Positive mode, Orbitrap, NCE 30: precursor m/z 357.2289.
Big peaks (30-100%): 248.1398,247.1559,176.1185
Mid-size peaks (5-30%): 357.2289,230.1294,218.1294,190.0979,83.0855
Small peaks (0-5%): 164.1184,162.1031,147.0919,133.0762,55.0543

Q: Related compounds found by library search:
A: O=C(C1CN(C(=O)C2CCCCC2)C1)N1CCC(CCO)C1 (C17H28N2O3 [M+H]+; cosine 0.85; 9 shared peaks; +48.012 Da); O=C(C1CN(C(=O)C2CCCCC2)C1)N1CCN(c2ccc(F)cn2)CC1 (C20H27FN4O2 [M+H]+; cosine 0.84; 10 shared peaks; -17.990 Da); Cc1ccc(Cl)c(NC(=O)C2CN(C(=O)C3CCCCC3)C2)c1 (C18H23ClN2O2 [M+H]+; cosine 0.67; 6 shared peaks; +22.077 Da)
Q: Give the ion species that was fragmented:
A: [M+H]+
Q: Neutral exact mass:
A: 356.2212
Q: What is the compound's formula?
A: C20H28N4O2
Q: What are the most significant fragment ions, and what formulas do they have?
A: 247.1559 C13H19N4O+, 218.1294 C12H16N3O+, 190.0979 C10H12N3O+, 176.1185 C10H14N3+, 83.0855 C6H11+
Q: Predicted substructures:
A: amide; piperidine; pyrimidine
Q: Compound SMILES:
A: O=C(C1CN(C(=O)C2CCCCC2)C1)N1CCC(c2ccncn2)CC1
